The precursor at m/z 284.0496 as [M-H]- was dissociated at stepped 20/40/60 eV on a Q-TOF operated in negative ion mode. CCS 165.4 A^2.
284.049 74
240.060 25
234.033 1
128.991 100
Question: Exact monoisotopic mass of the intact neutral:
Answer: 285.0568
Question: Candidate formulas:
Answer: C13H13ClFNO3 (+0.3 ppm), C9H11F4N3OS (+3.4 ppm), C13H16ClNO2S (-7.5 ppm); 41 CHNOPSFCl formulas within 10 ppm
Question: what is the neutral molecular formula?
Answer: C13H13ClFNO3
Question: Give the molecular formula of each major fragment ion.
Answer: 240.060 C12H12ClFNO-, 128.991 C6H3ClF-
Question: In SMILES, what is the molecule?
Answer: CC1(C(=O)O)CCN(C(=O)c2cc(Cl)ccc2F)C1
